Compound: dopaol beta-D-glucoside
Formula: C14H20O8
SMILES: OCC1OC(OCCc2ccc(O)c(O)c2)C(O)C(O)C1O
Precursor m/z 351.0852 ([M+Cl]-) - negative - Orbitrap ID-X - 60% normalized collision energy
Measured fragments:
DOMINANT (30-100%)	59.013 [C2H3O2-] 71.013 [C3H3O2-] 135.045 [C8H7O2-]
INTERMEDIATE (5-30%)	57.034 [C3H5O-] 83.050 [C5H7O-] 85.029 [C4H5O2-] 89.024 [C3H5O3-] 101.024 [C4H5O3-] 113.024 [C5H5O3-]
MINOR (0-5%)	123.045 [C7H7O2-]
